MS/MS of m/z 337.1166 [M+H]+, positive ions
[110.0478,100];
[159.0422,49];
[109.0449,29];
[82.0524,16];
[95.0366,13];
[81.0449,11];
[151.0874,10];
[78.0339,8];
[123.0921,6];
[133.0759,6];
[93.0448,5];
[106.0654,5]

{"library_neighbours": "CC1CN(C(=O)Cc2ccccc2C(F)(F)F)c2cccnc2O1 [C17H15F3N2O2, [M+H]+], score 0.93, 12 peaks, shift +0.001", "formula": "C17H15F3N2O2", "fragments": "159.0422 C8H6F3+, 123.0921 C7H11N2+, 110.0478 C5H6N2O+, 109.0449 C7H6F+, 95.0366 C5H5NO+, 82.0524 C4H6N2+, 81.0449 C4H5N2+, 78.0339 C5H4N+", "rdbe": "10", "smiles": "CC1CN(C(=O)Cc2ccc(C(F)(F)F)cc2)c2cccnc2O1", "instrument": "Bruker timsTOF Pro 2", "collision_energy": "60 eV", "ccs": "173.1"}
